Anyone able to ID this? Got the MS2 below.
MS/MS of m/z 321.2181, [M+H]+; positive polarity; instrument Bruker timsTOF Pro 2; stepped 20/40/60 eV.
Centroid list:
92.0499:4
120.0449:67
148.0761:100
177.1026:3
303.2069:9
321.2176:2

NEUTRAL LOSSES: H2O (water) to 303.2069
FORMULA: C18H28N2O3
SMILES: CC(C)(CNC(=O)c1cc[nH]c1C1CCC1)C1(O)CCOCC1
NAME: 2-cyclobutyl-N-[2-(4-hydroxyoxan-4-yl)-2-methylpropyl]-1H-pyrrole-3-carboxamide
